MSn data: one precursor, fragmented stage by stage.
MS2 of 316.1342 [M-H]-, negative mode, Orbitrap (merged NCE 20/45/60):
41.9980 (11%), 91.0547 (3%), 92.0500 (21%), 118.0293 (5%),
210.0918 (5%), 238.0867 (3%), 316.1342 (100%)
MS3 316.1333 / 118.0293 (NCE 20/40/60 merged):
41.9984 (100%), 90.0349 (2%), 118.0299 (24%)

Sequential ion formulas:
C21H18NO2-, minus C14H14O gives C7H4NO-
1. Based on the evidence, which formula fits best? C21H19NO2
2. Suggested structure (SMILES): Cc1ccc(C(=O)Nc2cccc(C(O)c3ccccc3)c2)cc1
